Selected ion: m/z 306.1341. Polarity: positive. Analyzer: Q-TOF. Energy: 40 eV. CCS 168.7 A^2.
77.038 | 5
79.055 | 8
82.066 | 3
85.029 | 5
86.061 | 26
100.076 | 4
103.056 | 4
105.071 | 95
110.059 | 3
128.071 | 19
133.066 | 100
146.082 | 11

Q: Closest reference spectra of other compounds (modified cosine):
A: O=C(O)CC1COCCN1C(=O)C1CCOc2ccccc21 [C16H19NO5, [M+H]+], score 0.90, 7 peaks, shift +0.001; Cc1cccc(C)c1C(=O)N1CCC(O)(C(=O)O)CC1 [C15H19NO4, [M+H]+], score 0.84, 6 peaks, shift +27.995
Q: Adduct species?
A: [M+H]+
Q: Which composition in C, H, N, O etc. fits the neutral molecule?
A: C16H19NO5
Q: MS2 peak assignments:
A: 146.082 C6H12NO3+; 133.066 C9H9O+; 128.071 C6H10NO2+; 105.071 C8H9+; 86.061 C4H8NO+
Q: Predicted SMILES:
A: O=C(O)CC1CN(C(=O)C2COc3ccccc3C2)CCO1
